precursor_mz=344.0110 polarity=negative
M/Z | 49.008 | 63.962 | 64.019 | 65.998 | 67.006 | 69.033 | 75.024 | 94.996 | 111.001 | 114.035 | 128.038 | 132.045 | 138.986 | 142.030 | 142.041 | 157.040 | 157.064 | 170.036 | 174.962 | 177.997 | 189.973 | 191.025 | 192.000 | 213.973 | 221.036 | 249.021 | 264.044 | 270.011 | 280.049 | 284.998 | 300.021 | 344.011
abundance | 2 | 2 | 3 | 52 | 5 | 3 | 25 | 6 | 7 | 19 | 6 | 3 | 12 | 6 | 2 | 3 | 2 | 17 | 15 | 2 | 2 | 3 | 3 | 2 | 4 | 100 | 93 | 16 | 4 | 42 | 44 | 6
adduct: [M-H]-
candidate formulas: C12H12ClN3O5S (-1.0 ppm), C9H6F2N7O4P (-1.2 ppm), C12H13FN3O2PS2 (+3.5 ppm); 60 CHNOPSFCl formulas within 5 ppm
formula: C12H12ClN3O5S
groups: carboxylic acid, methoxy, sulfonamide, benzene ring, pyrazole, aryl chloride
smiles: COc1cc(NS(=O)(=O)c2ccc(C(=O)O)c(Cl)c2)nn1C
name: 2-chloro-4-[(5-methoxy-1-methyl-1H-pyrazol-3-yl)sulfamoyl]benzoic acid
instrument: Orbitrap ID-X, MSn scans merged into one pseudo-MS2
collision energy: merged NCE 15/20/40/60
